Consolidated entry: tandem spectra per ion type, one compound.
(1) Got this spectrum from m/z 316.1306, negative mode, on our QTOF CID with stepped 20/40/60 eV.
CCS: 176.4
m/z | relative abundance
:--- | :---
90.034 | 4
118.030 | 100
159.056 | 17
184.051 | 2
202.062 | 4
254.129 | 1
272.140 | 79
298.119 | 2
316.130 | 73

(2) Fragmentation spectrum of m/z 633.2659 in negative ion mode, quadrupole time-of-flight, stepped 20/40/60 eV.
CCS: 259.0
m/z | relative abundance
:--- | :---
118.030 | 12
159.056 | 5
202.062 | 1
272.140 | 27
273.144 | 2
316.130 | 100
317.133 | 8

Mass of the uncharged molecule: 317.1379 from 316.1306 as [M-H]-, 317.1366 from 633.2659 as [2M-H]-.
Formula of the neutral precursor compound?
C16H19N3O4
Interpreted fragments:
from the [M-H]- precursor, 272.140 C15H18N3O2-, 202.062 C10H8N3O2-, 159.056 C9H7N2O-
Enter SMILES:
CCC(C)C(NC(=O)c1cc(-c2ccccc2O)[nH]n1)C(=O)O
